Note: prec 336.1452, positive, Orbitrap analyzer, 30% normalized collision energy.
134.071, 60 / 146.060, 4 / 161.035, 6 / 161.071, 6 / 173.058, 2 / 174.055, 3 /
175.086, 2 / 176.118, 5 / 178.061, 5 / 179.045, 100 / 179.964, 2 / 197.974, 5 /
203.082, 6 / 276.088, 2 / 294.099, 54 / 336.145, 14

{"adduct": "[M+H]+", "formula": "C18H17N5O2", "fragments": "294.099 C15H12N5O2+, 161.035 C8H5N2O2+, 134.071 C7H8N3+", "groups": "amide, benzene ring, furan, pyrazole", "smiles": "CC(C)n1ncc2ccc(NC(=O)c3cc(-c4ccco4)[nH]n3)cc21"}
